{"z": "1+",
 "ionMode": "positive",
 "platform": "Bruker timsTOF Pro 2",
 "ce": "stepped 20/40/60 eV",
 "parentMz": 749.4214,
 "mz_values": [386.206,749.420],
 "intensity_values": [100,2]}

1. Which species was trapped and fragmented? [2M+Na]+
2. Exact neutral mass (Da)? 363.2158
3. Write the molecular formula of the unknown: C19H29N3O4
4. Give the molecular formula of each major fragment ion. 386.206 C19H29N3NaO4+
5. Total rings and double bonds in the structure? 7
